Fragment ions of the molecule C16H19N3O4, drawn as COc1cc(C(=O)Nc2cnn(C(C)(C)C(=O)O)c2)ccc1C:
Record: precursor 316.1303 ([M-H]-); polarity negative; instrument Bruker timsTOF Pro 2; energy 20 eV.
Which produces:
316.131=1.00 272.141=0.97 257.117=0.04 256.109=0.09 245.130=0.60 230.094=0.16.
CCS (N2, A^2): 175.3
